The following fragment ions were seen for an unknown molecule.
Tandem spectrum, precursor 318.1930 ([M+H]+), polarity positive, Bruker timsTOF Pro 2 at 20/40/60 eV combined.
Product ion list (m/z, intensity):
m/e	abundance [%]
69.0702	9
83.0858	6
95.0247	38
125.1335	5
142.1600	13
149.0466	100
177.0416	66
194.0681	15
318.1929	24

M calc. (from [M+H]+): 318.1930 - 1.0073 = 317.1857 Da
Accurate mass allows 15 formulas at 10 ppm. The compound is C16H23N5O2 (+1.7 ppm, 8 rings plus double bonds).
Consistent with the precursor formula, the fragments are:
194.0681 C7H8N5O2+, loss of C9H16
177.0416 C7H5N4O2+, loss of C9H19N
149.0466 C6H5N4O+, loss of C10H19NO
142.1600 C9H20N+, loss of C7H4N4O2
69.0702 C5H9+, loss of C11H15N5O2
Substructure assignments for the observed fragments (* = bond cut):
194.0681 *NC(=O)Cn1ncn2nccc2c1=O
177.0416 *C(=O)Cn1ncn2nccc2c1=O
149.0466 *Cn1ncn2nccc2c1=O
142.1600 *NC1CCC(C)(C)CC1C
Here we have 2-{4-oxo-4H,5H-pyrazolo[1,5-d][1,2,4]triazin-5-yl}-N-(2,4,4-trimethylcyclohexyl)acetamide, C16H23N5O2, whose SMILES is CC1CC(C)(C)CCC1NC(=O)Cn1ncn2nccc2c1=O.
